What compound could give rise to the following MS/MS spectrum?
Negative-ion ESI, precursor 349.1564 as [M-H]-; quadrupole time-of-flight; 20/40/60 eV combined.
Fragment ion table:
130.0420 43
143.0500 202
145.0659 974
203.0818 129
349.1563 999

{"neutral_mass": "350.1630", "precursor_ion": "C21H21N2O3-", "fragments": "203.0818 C11H11N2O2-; 145.0659 C10H9O-; 143.0500 C10H7O-; 130.0420 C9H6O-", "formula": "C21H22N2O3", "rdbe": "12", "groups": "amide, lactam, phenol, benzene ring", "smiles": "CN1C(=O)CCc2cc(C(=O)NC3CCCc4c(O)cccc43)ccc21"}
